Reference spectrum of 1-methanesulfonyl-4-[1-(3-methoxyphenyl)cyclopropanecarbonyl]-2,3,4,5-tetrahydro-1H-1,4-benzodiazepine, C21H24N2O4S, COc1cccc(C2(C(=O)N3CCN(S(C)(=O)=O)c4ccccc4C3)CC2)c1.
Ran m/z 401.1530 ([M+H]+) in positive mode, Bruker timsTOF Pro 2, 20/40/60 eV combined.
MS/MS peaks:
**TALL** 147.081
**MEDIUM** 91.055	107.050	115.055	117.070	119.086	132.058	175.076	401.154
**SHORT** 131.050	225.070	322.168
CCS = 188.5
